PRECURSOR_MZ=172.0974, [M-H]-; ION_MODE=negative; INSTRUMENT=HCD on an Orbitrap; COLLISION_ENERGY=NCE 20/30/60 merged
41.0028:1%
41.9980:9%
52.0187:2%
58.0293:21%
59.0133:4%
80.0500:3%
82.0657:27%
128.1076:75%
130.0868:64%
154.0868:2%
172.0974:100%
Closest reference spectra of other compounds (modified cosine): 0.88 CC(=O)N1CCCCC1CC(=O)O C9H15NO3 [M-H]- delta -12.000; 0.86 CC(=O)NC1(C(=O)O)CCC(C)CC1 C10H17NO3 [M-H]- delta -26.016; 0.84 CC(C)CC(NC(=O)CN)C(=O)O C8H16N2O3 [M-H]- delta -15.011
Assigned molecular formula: C8H15NO3
Interpreted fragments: 130.0868 C6H12NO2-; 128.1076 C7H14NO-; 82.0657 C5H8N-; 58.0293 C2H4NO-; 41.9980 CNO-
Assign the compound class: Fatty Acyls / Fatty acids and conjugates
Present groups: carboxylic acid, amide
Please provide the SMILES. CC(=O)NCCCCCC(=O)O
Chemical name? 6-Acetamidohexanoic acid
